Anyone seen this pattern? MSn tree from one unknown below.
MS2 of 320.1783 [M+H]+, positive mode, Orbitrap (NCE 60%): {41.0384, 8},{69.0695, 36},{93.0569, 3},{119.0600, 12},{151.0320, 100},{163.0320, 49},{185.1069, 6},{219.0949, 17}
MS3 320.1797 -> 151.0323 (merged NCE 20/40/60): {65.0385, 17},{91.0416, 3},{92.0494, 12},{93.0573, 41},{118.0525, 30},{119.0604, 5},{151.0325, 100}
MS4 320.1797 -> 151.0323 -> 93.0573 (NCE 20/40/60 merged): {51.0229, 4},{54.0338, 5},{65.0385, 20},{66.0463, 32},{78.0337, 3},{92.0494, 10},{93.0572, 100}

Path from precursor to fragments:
C17H26N3OS+ -(C10H19NO)-> C7H7N2S+ -(CNS)-> C6H7N+
{"formula": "C17H25N3OS", "smiles": "CCCCC(=O)NC(=S)Nc1ccccc1N1CCCCC1", "name": "N-pentanoyl-N'-[2-(1-piperidinyl)phenyl]thiourea"}
